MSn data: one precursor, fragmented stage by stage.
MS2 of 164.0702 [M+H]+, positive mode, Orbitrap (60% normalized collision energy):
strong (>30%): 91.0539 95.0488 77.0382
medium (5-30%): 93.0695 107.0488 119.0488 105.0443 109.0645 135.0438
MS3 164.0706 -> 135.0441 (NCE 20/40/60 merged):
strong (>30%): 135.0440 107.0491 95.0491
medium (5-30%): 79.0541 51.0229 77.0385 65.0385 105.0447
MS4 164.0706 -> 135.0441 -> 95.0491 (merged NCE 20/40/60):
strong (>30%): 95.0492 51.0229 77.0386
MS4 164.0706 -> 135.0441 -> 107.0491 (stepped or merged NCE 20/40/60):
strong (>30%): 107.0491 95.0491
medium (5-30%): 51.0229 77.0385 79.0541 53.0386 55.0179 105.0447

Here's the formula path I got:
C9H10NO2+ -(CH3N)-> C8H7O2+ -(C2O)-> C6H7O+
C9H10NO2+ -(CH3N)-> C8H7O2+ -(CO)-> C7H7O+
Question: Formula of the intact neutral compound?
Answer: C9H9NO2
Question: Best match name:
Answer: Isoindoline-5-carboxylic acid
Question: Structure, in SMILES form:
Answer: O=C(O)c1ccc2c(c1)CNC2
